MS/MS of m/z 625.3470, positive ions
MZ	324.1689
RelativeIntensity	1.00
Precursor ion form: [2M+Na]+
Neutral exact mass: 301.1790
Determine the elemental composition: C17H23N3O2
Double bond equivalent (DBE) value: 8
Instrument: Bruker timsTOF Pro 2
Collision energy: 20/40/60 eV combined
Collision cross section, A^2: 247.1
